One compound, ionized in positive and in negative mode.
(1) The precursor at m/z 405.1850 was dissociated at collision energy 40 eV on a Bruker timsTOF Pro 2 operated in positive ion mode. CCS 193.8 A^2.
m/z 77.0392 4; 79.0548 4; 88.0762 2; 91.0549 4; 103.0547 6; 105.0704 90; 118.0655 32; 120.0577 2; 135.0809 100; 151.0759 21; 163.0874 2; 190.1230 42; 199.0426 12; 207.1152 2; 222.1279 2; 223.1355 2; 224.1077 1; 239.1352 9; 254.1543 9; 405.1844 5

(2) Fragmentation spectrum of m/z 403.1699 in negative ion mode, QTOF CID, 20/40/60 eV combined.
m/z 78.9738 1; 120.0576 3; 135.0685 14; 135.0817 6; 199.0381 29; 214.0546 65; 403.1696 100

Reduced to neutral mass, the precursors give 404.1777 from 405.1850 as [M+H]+, 404.1772 from 403.1699 as [M-H]-.
Q: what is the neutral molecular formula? C21H28N2O4S. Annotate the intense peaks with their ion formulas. from the [M-H]- precursor, 214.0546 C9H12NO3S-; 135.0817 C9H11O-. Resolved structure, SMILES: COc1cc(C)c(S(=O)(=O)NCc2ccccc2CN2CCC(O)C2)c(C)c1.
